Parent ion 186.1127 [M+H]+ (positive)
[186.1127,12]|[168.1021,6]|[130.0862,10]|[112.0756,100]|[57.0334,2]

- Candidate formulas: C9H15NO3 (+1.2 ppm)
- Which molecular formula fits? C9H15NO3
- Formula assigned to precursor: C9H16NO3+
- Major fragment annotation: 168.1021 C9H14NO2+; 130.0862 C6H12NO2+; 112.0756 C6H10NO+
- Tentative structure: CCC(=O)NC1CCC(C(=O)O)C1
- MS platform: Orbitrap ID-X
- Energy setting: NCE 15
